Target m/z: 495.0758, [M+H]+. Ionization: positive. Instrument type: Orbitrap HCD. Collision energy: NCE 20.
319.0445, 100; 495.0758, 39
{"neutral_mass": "494.0697", "formula": "C21H18O14", "class": "Phenylpropanoids and polyketides / Flavonoids", "groups": "carboxylic acid, phenol, alcohol, glycoside, benzene ring", "smiles": "O=C(O)C1OC(Oc2c(O)cc(O)c3c(=O)c(O)c(-c4ccc(O)c(O)c4)oc23)C(O)C(O)C1O", "name": "Hibifolin", "main_family": "Malvaceae"}
